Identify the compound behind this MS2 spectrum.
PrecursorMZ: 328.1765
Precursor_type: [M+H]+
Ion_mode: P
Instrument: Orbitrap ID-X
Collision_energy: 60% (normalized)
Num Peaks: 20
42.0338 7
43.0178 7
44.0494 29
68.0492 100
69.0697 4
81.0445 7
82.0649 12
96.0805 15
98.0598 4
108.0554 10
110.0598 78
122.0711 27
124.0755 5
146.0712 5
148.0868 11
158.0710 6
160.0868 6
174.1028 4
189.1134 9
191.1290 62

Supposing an [M+H]+ ion, M works out to 328.1765 - 1.0073 = 327.1692 Da.
Q: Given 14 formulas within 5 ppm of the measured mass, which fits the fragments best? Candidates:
C17H21N5O2 -0.9 ppm, 100%
C12H22ClN9 +1.7 ppm, 76%
C12H21F4N5O +3.1 ppm, 66%
C14H22FN5O3 -4.4 ppm, 99%
Coverage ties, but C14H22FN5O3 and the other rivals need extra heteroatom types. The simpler C17H21N5O2 is right (-0.9 ppm; RDBE 10).
The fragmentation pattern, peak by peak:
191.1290 C10H15N4+, loss of C7H7NO2
122.0711 C6H8N3+, loss of C11H14N2O2
110.0598 C6H8NO+, loss of C11H14N4O
96.0805 C6H10N+, loss of C11H12N4O2
82.0649 C5H8N+, loss of C12H14N4O2
68.0492 C4H6N+, loss of C13H16N4O2
44.0494 C2H6N+, loss of C15H16N4O2
Structural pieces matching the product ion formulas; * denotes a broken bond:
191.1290 *N1CC2CN(c3cnccn3)CC2C1
122.0711 *CN(C*)c1cnccn1
110.0598 *Cc1c(C)noc1C
Result: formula C17H21N5O2, SMILES Cc1noc(C)c1CC(=O)N1CC2CN(c3cnccn3)CC2C1
